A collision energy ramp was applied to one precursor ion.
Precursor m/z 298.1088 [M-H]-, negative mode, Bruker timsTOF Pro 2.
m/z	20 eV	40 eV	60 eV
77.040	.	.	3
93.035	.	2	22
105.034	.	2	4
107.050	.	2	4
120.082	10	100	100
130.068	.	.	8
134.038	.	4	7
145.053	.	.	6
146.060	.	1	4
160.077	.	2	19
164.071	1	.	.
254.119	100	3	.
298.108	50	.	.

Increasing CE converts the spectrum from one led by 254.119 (C16H16NO2-) to one led by 120.082 (C8H10N-).
Q: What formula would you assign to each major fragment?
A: 254.119 C16H16NO2-; 160.077 C10H10NO-; 120.082 C8H10N-; 93.035 C6H5O-
Q: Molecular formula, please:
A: C17H17NO4
Q: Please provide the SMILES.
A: c1(C)cc(C)c(NC(=O)Cc2ccc(O)cc2)cc1C(=O)O
